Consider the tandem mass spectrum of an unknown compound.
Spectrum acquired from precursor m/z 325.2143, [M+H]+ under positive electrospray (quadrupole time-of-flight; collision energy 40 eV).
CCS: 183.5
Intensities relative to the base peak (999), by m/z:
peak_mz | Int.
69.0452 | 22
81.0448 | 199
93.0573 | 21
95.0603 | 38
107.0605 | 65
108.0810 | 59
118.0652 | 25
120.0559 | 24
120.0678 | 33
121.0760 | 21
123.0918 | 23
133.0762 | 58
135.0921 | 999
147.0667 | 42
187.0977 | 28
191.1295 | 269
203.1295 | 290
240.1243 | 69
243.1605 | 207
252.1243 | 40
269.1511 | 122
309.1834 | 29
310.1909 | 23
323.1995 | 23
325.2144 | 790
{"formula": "C18H24N6", "smiles": "CC(C)(C)c1cc2c(N3CCCC(c4ccn[nH]4)C3)nccn2n1"}
